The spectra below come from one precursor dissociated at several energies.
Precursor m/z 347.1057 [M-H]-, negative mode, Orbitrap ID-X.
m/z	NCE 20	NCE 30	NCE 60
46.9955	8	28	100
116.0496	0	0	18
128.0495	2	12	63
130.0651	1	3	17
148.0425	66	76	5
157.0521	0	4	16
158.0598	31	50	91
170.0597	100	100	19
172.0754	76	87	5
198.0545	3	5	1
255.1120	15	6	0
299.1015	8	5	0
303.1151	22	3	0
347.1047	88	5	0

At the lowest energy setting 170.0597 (C11H8NO-) is the base peak; at the highest, 46.9955 (CH3S-) is.
{"formula": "C17H20N2O4S", "class": "Carboxylic acids and derivatives / Amino acids, peptides, and analogues", "smiles": "CSCCC(NC(=O)Cn1cc(C(C)=O)c2ccccc21)C(=O)O", "name": "EiM08-11071"}
